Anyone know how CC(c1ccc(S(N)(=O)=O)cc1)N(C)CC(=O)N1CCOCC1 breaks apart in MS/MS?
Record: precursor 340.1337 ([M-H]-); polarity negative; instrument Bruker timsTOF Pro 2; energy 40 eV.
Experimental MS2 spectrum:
118.0665, 10 | 182.0286, 96 | 183.0365, 100 | 197.0389, 6 | 340.1348, 20
